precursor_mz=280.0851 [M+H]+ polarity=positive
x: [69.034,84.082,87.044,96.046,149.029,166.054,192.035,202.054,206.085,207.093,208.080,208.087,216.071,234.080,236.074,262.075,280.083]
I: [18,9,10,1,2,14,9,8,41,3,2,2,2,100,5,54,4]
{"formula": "C10H17NO6S", "fragments": "262.075 C10H16NO5S+, 234.080 C9H16NO4S+, 206.085 C8H16NO3S+", "neutral_losses": "H2O (water) to 262.075, CH2O2 (formic acid (or H2O + CO)) to 234.080", "rdbe": "3", "smiles": "COC1CS(=O)(=O)CC1NC(=O)C(C)(C)C(=O)O", "name": "2-[(4-methoxy-1,1-dioxo-1lambda6-thiolan-3-yl)carbamoyl]-2,2-dimethylacetic acid", "instrument": "Bruker timsTOF Pro 2", "collision_energy": "stepped 20/40/60 eV", "ccs": "156.6"}
